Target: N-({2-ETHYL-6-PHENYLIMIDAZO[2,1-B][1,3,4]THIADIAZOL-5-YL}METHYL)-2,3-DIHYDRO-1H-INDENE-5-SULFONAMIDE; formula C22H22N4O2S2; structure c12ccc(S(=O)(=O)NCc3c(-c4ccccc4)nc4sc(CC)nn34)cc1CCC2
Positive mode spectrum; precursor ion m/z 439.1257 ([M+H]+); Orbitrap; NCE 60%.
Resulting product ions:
Abundant [>30%]: 187.032, 242.075 [C13H12N3S+], 202.043 [C10H8N3S+]
Less abundant [5-30%]: 230.075 [C12H12N3S+], 145.076, 146.060, 117.057, 135.080, 175.033
Low abundance [<5%]: 128.049, 257.086 [C13H13N4S+], 160.022, 115.054 [C9H7+], 181.032 [C9H9O2S+], 203.051, 188.040
